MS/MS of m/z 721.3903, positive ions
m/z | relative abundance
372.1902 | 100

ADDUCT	[2M+Na]+
NEUTRAL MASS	349.2002
FORMULA	C18H27N3O4
INSTRUMENT	Bruker timsTOF Pro 2
COLLISION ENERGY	20 eV
CCS	263.0
